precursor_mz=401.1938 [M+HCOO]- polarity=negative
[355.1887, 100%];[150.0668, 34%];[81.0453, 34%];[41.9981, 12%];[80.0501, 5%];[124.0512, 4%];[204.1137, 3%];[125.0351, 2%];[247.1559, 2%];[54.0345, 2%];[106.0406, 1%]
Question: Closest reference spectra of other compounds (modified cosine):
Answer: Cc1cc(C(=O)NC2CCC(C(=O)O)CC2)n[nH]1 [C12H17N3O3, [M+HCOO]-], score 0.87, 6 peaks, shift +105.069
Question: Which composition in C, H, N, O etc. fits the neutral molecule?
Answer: C18H24N6O2
Question: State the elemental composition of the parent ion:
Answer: C19H25N6O4-
Question: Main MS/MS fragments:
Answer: 355.1887 C18H23N6O2-; 150.0668 C7H8N3O-; 124.0512 C5H6N3O-; 81.0453 C4H5N2-; 41.9981 CNO-
Question: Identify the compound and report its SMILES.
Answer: Cc1cn[nH]c1C(=O)N1CCN(C(=O)c2[nH]ncc2C)C2CCCCC21
Question: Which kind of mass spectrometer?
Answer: Orbitrap ID-X
Question: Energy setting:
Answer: NCE 15/20/60 merged
